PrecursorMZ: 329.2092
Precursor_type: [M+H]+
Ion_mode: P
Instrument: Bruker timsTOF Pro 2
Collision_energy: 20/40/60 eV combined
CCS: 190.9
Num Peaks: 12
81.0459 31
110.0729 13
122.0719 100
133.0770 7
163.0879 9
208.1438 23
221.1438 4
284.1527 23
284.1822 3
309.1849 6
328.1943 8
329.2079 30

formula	C17H24N6O
name	(5R,6S)-1-ethyl-6-(1-methyl-1H-pyrazol-4-yl)-5-{[(2-methylpyrimidin-4-yl)amino]methyl}piperidin-2-one
smiles	c1cc(NCC2CCC(=O)N(CC)C2c2cnn(C)c2)nc(C)n1
